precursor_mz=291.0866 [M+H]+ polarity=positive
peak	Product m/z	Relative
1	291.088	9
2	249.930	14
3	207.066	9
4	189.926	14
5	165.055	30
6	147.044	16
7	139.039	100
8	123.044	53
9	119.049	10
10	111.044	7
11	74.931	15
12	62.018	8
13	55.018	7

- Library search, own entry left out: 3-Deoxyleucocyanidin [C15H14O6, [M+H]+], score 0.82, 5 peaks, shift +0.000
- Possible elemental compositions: C6H16F2N6OS2 (-0.6 ppm), C15H14O6 (+1.0 ppm), C10H21Cl2FN2S (+2.3 ppm), C12H15FO7 (-3.0 ppm), C8H12ClFN8O (-4.6 ppm); 26 CHNOPSFCl formulas within 5 ppm
- Which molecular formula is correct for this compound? C15H14O6
- NP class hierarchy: Shikimates and Phenylpropanoids / Flavonoids / Flavan-3-ols
- Proposed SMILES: Oc1cc(O)c2c(c1)OC(c1ccc(O)c(O)c1)C(O)C2
- It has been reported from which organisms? Camellia sinensis, Vitis vinifera, Malus pumila, Malus domestica and 506 more
- Which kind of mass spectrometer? Orbitrap ID-X
- Which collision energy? NCE 15/20/60 merged
